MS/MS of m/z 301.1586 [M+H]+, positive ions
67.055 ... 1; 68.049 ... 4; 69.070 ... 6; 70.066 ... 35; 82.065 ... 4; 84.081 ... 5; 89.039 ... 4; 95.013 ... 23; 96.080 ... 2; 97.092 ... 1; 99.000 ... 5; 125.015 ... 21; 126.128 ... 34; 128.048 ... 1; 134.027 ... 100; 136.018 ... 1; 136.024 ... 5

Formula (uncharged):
C14H24N2O3S
What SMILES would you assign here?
CC(C1CC1)N(C(=O)CCN1CCCS1(=O)=O)C1CC1
Instrument:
Bruker timsTOF Pro 2
Collision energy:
60 eV
Collision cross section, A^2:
161.8
